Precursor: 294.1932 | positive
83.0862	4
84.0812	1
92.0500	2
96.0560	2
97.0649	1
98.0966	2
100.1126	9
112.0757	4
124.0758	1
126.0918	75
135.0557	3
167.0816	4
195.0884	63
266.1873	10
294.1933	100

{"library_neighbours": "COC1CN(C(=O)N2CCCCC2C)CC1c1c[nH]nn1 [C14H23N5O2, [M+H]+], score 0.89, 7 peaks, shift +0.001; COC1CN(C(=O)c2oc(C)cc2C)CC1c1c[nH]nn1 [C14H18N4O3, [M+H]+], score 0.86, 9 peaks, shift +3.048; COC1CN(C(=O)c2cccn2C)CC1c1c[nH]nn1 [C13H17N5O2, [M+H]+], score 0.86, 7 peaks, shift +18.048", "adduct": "[M+H]+", "formula": "C14H23N5O2", "fragments": "195.0884 C8H11N4O2+; 126.0918 C7H12NO+; 100.1126 C6H14N+", "smiles": "O(C)C1CN(C(=O)N2CCC(C)CC2)CC1c1c[nH]nn1", "instrument": "Bruker timsTOF Pro 2", "collision_energy": "20 eV", "ccs": "168.4"}
